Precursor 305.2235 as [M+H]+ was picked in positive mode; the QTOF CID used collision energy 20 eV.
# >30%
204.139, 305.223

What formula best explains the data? C18H28N2O2. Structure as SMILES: CC(C)NC(=O)CCN1CCC(COc2ccccc2)CC1.
